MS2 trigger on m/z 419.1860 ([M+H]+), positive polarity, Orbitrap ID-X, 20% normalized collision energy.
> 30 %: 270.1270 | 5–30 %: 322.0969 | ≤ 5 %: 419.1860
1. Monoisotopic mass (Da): 418.1787
2. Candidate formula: C19H26N6O3S
3. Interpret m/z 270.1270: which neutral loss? C7H7N3O
4. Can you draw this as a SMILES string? CCn1cc(S(=O)(=O)N2CCC(COc3ccc4nc(C)cn4n3)CC2)nc1C
